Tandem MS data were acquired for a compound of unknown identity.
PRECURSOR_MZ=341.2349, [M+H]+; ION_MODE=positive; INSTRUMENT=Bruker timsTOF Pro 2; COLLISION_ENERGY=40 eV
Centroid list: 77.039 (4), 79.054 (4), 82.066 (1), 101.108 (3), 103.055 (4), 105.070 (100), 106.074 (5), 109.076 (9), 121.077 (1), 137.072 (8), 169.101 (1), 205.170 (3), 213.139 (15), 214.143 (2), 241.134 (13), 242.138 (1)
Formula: C20H28N4O
Smiles: Cc1cc(C)n(CC(=O)N2CCCN(Cc3ccccc3C)CC2)n1
